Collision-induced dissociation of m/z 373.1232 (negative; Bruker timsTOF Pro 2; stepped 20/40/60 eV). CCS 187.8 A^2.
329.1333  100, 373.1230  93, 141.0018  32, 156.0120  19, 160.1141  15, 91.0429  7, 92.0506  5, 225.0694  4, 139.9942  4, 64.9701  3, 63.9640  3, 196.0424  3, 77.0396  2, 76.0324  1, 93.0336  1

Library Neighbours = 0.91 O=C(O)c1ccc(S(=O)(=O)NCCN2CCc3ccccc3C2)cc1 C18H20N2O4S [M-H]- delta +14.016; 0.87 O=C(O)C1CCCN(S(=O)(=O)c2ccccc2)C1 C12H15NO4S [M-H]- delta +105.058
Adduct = [M-H]-
Neutral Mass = 374.1300
Formula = C19H22N2O4S
Smiles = CC(CNS(=O)(=O)c1ccc(C(=O)O)cc1)N1CCc2ccccc2C1
